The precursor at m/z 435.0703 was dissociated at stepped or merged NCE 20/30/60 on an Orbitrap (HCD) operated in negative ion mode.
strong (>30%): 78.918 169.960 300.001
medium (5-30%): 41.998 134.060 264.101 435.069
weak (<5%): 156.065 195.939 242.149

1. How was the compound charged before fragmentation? [M-H]-
2. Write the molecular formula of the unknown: C23H21BrN2O2
3. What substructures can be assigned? amide; benzene ring; aryl bromide
4. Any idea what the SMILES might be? Cc1ccc(C(=O)NC(Cc2ccccc2)C(=O)Nc2ccc(Br)cc2)cc1
